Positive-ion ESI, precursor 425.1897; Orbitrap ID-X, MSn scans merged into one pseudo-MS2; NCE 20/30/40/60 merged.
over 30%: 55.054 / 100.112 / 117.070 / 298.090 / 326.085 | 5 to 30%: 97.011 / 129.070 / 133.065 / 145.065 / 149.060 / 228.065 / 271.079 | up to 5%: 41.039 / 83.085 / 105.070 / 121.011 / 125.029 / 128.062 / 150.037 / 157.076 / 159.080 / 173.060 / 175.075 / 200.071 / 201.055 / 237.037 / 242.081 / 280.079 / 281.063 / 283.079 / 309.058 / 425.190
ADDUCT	[M+H]+
FORMULA	C24H28N2O3S
SMILES	Cc1cc(C)c2c(=O)cc(C(=O)NCC(c3cccs3)N3CCCCCC3)oc2c1
